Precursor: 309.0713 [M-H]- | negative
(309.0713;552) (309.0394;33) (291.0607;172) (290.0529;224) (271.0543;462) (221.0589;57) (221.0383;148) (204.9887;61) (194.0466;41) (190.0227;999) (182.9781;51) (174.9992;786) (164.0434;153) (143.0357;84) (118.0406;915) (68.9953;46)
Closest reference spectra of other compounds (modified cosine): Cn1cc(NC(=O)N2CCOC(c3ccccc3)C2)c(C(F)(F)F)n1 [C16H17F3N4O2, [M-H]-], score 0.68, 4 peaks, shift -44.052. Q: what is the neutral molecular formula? C12H9F3N6O. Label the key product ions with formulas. 291.0607 C12H6F3N6-; 271.0543 C12H5F2N6-; 164.0434 C5H5F3N3-; 143.0357 C7H3N4-; 118.0406 C6H4N3-; 68.9953 CF3-. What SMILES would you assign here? Cn1cc(NC(=O)c2ccc3nncn3c2)c(C(F)(F)F)n1. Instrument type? Orbitrap ID-X. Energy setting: 30% (normalized).
